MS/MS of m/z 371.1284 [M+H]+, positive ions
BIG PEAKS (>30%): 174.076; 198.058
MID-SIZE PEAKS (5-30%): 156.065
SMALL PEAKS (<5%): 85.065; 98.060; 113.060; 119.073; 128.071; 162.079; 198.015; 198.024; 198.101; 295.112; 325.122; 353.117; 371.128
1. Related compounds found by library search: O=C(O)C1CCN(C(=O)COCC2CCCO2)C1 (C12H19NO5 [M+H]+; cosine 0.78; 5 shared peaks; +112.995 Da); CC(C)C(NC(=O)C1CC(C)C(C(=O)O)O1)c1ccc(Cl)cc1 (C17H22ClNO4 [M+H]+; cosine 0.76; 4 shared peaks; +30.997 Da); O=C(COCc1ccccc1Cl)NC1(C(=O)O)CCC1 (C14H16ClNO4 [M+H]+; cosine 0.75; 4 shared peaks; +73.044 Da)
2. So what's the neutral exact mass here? 370.1199
3. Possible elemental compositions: C16H20ClFN4O3 (+0.9 ppm), C22H20F2OS (+2.2 ppm), C11H21Cl2FN8O (+3.2 ppm), C16H22N2O6S (+3.4 ppm), C10H21ClFN8O2P (+3.7 ppm); 58 CHNOPSFCl formulas within 5 ppm
4. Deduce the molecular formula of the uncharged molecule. C16H22N2O6S
5. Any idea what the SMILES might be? CC(NC(=O)C1(C(=O)O)CCOCC1)c1cccc(NS(C)(=O)=O)c1
6. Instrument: Orbitrap ID-X
7. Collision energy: NCE 20%
